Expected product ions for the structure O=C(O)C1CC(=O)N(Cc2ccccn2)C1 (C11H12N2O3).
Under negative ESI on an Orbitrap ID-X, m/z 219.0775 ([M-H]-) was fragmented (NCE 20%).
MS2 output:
Weak:
189.066
Medium:
133.040,175.087
Strong:
219.077
